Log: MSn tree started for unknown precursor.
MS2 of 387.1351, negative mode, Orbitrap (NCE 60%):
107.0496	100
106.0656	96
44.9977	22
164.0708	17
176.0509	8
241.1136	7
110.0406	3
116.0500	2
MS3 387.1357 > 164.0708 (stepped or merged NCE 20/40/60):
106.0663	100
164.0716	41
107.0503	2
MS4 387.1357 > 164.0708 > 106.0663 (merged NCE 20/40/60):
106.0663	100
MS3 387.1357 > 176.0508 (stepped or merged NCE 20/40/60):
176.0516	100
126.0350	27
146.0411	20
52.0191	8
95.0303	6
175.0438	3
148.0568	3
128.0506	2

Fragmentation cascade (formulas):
C20H20FN2O5- -(C11H10FNO3)-> C9H10NO2- -(C2H2O2)-> C7H8N-
- How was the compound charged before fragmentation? [M+HCOO]-
- Which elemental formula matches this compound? C19H19FN2O3
- SMILES: Cc1ccccc1OCC(=O)NC1CC(=O)N(c2ccc(F)cc2)C1
